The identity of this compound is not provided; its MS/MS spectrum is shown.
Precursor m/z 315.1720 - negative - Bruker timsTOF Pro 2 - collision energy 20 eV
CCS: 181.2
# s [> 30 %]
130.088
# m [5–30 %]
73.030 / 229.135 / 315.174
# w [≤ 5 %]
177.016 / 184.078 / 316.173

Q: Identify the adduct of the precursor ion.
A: [M-H]-
Q: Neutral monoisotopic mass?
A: 316.1787
Q: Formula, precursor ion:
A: C18H23N2O3-
Q: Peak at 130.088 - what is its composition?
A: C6H12NO2-
Q: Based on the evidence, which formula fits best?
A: C18H24N2O3
Q: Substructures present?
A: carboxylic acid; amide; benzene ring; indole
Q: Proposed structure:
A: CCc1cccc2c(CC(=O)N(CC)CC(C)C(=O)O)c[nH]c12
Q: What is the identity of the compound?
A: 3-[N-ethyl-2-(7-ethyl-1H-indol-3-yl)acetamido]-2-methylpropanoic acid
